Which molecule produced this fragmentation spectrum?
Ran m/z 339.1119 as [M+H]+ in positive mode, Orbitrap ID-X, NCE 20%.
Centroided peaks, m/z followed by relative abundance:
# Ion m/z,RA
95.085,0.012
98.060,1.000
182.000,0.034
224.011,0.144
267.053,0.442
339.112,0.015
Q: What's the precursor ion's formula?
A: C16H20ClN2O4+
Q: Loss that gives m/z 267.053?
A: C4H8O
Q: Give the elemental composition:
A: C16H19ClN2O4
Q: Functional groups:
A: amide, benzene ring, morpholine, aryl chloride
Q: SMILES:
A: CC1(C)COCCN1C(=O)CCn1c(=O)oc2cc(Cl)ccc21
